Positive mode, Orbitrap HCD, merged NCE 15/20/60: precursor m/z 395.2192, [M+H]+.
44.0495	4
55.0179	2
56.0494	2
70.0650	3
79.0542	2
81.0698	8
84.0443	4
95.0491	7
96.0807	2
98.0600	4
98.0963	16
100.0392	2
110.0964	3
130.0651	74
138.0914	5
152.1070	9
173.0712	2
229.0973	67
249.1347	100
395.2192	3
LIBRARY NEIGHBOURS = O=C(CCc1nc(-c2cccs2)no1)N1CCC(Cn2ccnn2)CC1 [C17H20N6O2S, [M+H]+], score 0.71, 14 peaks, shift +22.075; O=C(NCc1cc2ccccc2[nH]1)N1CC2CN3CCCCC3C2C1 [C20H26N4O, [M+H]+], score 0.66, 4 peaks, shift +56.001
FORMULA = C21H26N6O2
FRAGMENTS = 249.1347 C12H17N4O2+, 229.0973 C13H13N2O2+, 152.1070 C9H14NO+, 138.0914 C8H12NO+, 130.0651 C9H8N+, 98.0963 C6H12N+, 95.0491 C6H7O+, 81.0698 C6H9+
SMILES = O=C(CCC(=O)N1CCC(c2ccccc2)=N1)N1CCCC(Cn2ccnn2)C1
